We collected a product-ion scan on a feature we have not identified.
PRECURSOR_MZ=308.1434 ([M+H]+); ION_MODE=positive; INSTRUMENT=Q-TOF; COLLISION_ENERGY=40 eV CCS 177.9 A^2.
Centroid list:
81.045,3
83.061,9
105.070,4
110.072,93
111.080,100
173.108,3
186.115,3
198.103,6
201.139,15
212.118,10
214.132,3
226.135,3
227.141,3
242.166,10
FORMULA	C15H21N3O2S
SMILES	CCc1cc(S(=O)(=O)Nc2cc(C)n(C)n2)ccc1CC
